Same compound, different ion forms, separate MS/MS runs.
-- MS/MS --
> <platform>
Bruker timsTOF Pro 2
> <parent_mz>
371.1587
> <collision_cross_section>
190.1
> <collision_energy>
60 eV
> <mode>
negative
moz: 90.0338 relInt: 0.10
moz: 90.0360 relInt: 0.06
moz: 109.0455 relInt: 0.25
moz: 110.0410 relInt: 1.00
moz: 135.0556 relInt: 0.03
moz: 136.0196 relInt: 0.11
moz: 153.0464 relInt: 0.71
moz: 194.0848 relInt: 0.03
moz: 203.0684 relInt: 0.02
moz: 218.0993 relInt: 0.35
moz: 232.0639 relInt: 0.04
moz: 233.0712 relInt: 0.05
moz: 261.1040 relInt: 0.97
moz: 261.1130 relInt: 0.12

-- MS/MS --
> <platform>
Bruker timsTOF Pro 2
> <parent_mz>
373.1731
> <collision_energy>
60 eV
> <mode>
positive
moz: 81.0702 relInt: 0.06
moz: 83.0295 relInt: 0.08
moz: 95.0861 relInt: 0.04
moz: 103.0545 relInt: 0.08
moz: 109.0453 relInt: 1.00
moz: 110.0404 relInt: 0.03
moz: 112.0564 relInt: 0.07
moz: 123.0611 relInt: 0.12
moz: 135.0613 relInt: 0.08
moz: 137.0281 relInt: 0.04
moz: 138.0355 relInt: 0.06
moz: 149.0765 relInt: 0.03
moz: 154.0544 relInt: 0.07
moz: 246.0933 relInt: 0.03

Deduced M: 372.1660 from 371.1587 as [M-H]-, 372.1658 from 373.1731 as [M+H]+.
1. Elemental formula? C21H22F2N2O2
2. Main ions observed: from the [M+H]+ precursor, 246.0933 C14H13FNO2+; 109.0453 C7H6F+; 103.0545 C8H7+; 95.0861 C7H11+; 81.0702 C6H9+
3. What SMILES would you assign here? NC(=O)c1cc(NC(=O)C2(Cc3cccc(F)c3)CCCCC2)ccc1F
